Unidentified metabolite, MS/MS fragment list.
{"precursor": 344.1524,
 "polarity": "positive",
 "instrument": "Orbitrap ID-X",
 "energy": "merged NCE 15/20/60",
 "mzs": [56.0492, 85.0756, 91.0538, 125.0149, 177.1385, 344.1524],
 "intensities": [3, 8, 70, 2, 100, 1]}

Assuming [M+H]+, what neutral mass results? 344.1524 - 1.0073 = 343.1451 Da.
Accurate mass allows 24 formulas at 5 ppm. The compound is C19H22ClN3O (0.0 ppm, 10 rings plus double bonds).
Explaining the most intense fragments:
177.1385 C11H17N2+, loss of C8H6ClNO
91.0538 C7H7+, loss of C12H16ClN3O; benzyl/tropylium
85.0756 C4H9N2+, loss of C15H14ClNO
Note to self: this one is O=C(NCc1ccc(Cl)cc1)N1CCN(Cc2ccccc2)CC1, C19H22ClN3O.
